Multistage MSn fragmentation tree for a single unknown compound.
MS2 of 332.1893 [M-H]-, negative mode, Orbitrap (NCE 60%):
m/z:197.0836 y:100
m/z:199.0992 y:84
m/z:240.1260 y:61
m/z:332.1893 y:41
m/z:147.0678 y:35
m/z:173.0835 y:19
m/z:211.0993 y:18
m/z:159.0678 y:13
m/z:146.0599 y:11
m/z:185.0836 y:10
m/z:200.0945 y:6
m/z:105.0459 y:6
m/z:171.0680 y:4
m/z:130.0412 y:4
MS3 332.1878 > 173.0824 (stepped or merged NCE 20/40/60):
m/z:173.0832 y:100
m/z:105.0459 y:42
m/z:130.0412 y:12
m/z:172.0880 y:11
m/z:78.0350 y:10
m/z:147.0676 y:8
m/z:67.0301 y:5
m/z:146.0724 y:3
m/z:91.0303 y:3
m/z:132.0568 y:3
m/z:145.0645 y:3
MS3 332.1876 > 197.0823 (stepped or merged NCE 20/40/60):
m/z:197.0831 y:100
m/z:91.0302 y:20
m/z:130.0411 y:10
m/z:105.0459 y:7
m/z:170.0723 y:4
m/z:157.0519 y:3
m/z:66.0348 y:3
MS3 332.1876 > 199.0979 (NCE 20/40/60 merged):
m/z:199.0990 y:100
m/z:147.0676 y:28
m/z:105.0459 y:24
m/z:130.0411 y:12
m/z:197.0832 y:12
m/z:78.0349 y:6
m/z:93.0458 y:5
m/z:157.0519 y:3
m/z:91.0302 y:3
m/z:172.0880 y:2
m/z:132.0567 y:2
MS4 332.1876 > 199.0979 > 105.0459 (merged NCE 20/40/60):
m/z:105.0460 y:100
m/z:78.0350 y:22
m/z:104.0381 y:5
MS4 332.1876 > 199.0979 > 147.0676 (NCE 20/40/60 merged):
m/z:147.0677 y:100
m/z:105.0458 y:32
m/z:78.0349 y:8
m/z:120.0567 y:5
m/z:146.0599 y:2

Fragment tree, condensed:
C20H22N5- -(C11H13N)-> C9H9N4-
C20H22N5- -(C9H13N)-> C11H9N4-
C20H22N5- -(C9H11N)-> C11H11N4- -(C4H4)-> C7H7N4-
Which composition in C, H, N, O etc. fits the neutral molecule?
C20H23N5
Q: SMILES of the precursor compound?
Cc1cc2ncnc(N3CC4CN(Cc5ccccc5)CC4C3)c2[nH]1
